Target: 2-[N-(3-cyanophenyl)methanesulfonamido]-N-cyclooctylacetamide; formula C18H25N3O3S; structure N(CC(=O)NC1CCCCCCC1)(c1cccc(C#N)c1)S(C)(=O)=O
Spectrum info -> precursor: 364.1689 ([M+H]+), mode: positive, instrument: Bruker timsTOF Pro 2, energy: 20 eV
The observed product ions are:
- big peaks: 111.1170 175.0744 209.0383 254.0601
- mid-size peaks: 69.0701 131.0604 158.0708 364.1677
- small peaks: 210.0354 211.0353 256.0589 285.1826
CCS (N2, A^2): 191.2
